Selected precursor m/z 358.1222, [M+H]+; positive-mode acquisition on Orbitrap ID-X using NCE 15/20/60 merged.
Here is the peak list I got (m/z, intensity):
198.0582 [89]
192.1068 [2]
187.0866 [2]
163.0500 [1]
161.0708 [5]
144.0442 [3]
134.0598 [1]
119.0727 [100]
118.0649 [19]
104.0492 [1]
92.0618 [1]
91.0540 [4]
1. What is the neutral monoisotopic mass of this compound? 357.1147
2. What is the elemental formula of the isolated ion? C18H20N3O3S+
3. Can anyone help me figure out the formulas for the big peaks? 198.0582 C9H12NO2S+; 161.0708 C9H9N2O+; 119.0727 C8H9N+; 118.0649 C8H8N+; 91.0540 C7H7+
4. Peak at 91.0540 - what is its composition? C7H7+
5. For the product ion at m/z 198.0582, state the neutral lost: C9H8N2O
6. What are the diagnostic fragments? 91.0540 = benzyl/tropylium
7. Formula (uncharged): C18H19N3O3S
8. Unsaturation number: 11
9. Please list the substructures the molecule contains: amide; aniline nitrogen; nitrile; sulfonamide; benzene ring
10. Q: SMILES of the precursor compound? CC(NC(=O)c1cccc(CC#N)c1)c1ccccc1NS(C)(=O)=O
